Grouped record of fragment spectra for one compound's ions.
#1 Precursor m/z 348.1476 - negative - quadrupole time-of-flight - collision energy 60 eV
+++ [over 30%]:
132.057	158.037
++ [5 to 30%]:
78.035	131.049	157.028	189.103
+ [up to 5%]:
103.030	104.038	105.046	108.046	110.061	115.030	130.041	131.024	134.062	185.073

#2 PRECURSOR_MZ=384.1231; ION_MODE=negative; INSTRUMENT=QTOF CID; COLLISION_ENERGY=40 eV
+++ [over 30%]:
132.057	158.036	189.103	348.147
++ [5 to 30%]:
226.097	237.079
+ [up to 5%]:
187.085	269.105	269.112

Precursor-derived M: 349.1549 from 348.1476 as [M-H]-, 349.1537 from 384.1231 as [M+Cl]-.
formula: C19H19N5O2
fragments: from the [M+Cl]- precursor, 348.147 C19H18N5O2-, 226.097 C13H12N3O-, 189.103 C11H13N2O-, 158.036 C8H4N3O-, 132.057 C7H6N3-
smiles: O=C(Nc1cccc2cn[nH]c12)C1CCCCN1C(=O)c1cccnc1
